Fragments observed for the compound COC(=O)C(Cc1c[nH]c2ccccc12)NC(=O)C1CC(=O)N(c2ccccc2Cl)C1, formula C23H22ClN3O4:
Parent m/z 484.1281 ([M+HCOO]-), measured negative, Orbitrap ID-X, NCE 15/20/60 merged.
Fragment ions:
msms = [(41.998, 6, "CNO-"), (82.029, 9, "C4H4NO-"), (95.013, 20, "C5H3O2-"), (98.024, 34, "C4H4NO2-"), (110.024, 12, "C5H4NO2-"), (116.050, 29, "C8H6N-"), (124.039, 13, "C6H6NO2-"), (127.087, 22), (138.019, 100), (167.081, 13, "C8H11N2O2-"), (170.045, 73, "C7H8NO4-"), (228.113, 22), (277.036, 14), (299.102, 46), (309.062, 27, "C14H14ClN2O4-"), (310.118, 10), (438.121, 28, "C23H21ClN3O4-")]
